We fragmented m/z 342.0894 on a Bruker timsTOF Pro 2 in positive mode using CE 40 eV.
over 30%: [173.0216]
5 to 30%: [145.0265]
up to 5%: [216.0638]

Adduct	[M+H]+
Formula	C15H14F3N3OS
Smiles	O=C(c1cccc(C(F)(F)F)c1)N1CCN(c2nccs2)CC1
